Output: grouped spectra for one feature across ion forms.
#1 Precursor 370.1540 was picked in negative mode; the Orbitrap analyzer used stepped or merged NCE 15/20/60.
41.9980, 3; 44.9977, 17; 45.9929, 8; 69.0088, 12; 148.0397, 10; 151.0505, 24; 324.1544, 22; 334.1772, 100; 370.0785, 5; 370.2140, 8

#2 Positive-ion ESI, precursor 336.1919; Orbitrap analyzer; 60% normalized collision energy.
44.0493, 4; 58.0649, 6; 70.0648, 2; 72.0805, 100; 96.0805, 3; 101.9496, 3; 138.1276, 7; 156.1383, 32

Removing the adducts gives 335.1846 from 370.1540 as [M+Cl]-; 335.1846 from 336.1919 as [M+H]+.
Formula	C17H25N3O4
Fragments	from the [M+H]+ precursor, 156.1383 C9H18NO+, 138.1276 C9H16N+, 72.0805 C4H10N+, 58.0649 C3H8N+, 44.0493 C2H6N+
Smiles	Cc1c(NC(=O)C(C)N2CCCC(C(C)O)C2)cccc1[N+](=O)[O-]
